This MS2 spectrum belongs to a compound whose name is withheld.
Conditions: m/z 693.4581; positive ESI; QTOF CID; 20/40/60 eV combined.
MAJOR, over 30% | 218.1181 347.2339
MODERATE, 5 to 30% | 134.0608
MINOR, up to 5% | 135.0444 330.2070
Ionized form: [2M+H]+
Exact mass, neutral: 346.2256
Precursor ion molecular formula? C40H61N4O6+
Peak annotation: 347.2339 C20H31N2O3+; 218.1181 C13H16NO2+; 134.0608 C8H8NO+
Deduce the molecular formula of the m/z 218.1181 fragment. C13H16NO2+
Molecular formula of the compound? C20H30N2O3
In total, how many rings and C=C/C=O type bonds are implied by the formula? 7
Groups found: amide; alcohol; benzene ring
Tentative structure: Cc1cc(C(=O)NCC(CO)C2CCC2)ccc1NC(=O)CC(C)C
